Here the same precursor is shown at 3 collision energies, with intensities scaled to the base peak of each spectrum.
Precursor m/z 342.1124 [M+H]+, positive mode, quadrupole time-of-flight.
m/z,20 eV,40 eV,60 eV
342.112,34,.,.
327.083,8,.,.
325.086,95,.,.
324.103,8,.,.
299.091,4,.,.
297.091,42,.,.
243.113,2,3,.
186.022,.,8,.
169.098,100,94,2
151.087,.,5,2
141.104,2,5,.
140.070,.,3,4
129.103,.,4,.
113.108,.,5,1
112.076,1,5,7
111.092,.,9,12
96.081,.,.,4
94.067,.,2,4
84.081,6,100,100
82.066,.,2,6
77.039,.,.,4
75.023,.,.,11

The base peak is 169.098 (C8H13N2O2+) when the collision energy is low and 84.081 (C5H10N+) when it is high.
formula	C14H19N3O5S
name	N-(2-oxoazepan-3-yl)-2-(4-sulfamoylphenoxy)acetamide
smiles	NS(=O)(=O)c1ccc(OCC(=O)NC2CCCCNC2=O)cc1
